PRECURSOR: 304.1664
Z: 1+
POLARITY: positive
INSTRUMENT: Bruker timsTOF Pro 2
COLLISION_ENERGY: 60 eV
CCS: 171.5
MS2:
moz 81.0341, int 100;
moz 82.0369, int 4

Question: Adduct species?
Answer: [M+H]+
Question: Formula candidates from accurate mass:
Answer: C16H21N3O3 (+2.7 ppm), C11H22ClN7O (+5.6 ppm), C11H19F2N7O (-9.2 ppm); 20 CHNOPSFCl formulas within 10 ppm
Question: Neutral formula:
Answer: C16H21N3O3
Question: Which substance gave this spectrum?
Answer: 3-[(3-cyclopropyl-1,2,4-oxadiazol-5-yl)methyl]-1-[(furan-2-yl)methyl]piperidin-3-ol
Question: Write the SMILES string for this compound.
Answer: OC1(Cc2nc(C3CC3)no2)CCCN(Cc2ccco2)C1
